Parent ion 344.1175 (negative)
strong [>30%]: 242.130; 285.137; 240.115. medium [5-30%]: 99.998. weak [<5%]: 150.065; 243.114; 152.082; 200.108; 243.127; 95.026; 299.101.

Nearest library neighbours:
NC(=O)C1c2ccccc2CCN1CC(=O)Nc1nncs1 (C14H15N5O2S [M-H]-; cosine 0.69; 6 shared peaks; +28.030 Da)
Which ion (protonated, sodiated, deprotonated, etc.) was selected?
[M-H]-
Mass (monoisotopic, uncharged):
345.1259
Formulas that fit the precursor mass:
C16H19N5O2S (-3.4 ppm), C15H20FNO7 (+6.9 ppm), C14H16ClN9 (+8.9 ppm); 63 CHNOPSFCl formulas within 10 ppm
Which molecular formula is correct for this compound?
C16H19N5O2S
Key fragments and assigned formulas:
243.114 C14H15N2O2-; 242.130 C14H16N3O-; 240.115 C14H14N3O-; 152.082 C7H10N3O-; 99.998 C2H2N3S-
Exam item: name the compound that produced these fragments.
1-[carbamoyl(phenyl)methyl]-N-(1,3,4-thiadiazol-2-yl)piperidine-3-carboxamide
SMILES:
NC(=O)C(c1ccccc1)N1CCCC(C(=O)Nc2nncs2)C1
Which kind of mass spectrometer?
Bruker timsTOF Pro 2
Collision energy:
40 eV
Collision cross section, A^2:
179.7
